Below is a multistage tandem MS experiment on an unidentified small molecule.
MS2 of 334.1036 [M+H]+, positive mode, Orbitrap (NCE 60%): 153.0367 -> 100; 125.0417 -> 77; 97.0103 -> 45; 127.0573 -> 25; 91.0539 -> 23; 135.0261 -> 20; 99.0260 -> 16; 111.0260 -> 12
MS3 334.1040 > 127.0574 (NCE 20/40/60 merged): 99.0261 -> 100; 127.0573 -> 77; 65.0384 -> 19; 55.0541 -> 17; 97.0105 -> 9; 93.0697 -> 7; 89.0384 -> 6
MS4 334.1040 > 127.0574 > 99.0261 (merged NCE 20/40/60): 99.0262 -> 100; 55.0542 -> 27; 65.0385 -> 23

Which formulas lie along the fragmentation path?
C16H20N3OS2+ -(C9H9N3OS)-> C7H11S+ -(C2H4)-> C5H7S+
Q: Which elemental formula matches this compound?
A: C16H19N3OS2
Q: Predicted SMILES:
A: CCc1c(C(=O)NNC(=S)NCc2ccccc2)csc1C
Q: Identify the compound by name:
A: N-benzyl-2-[(4-ethyl-5-methyl-3-thienyl)carbonyl]hydrazinecarbothioamide
